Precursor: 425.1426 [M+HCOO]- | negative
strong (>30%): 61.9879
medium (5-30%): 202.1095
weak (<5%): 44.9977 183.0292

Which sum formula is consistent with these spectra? C15H20N6O6
What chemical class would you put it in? Nucleosides, nucleotides, and analogues > Purine nucleosides
Structure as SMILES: [N+](=O)([O-])OCC1OC(n2cnc3c(NC4CCCC4)ncnc32)C(O)C1O
Identify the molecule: Trabodenoson
Instrument: Orbitrap ID-X
CE: NCE 20%
